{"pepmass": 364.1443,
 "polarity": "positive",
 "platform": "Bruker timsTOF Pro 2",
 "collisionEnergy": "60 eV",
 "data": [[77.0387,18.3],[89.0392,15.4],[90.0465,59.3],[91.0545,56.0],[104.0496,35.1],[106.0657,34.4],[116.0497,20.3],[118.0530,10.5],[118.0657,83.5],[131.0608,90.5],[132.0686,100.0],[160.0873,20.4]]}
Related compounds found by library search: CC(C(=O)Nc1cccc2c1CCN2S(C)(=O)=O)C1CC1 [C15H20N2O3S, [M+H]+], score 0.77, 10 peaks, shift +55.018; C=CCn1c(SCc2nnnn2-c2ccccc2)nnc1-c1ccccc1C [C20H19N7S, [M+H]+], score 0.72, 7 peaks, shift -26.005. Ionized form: [M+H]+. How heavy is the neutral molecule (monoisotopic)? 363.1365. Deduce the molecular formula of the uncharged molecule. C16H21N5O3S. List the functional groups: amide, sulfone, benzene ring. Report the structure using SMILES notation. O=C(Cn1cnnn1)Nc1cccc(CS(=O)(=O)C2CCCCC2)c1. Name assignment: N-{3-[(cyclohexanesulfonyl)methyl]phenyl}-2-(1H-1,2,3,4-tetrazol-1-yl)acetamide.
